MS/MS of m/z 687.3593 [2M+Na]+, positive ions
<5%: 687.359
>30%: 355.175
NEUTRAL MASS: 332.1848
FORMULA: C17H24N4O3
INSTRUMENT: Bruker timsTOF Pro 2
COLLISION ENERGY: 20 eV
CCS: 277.7
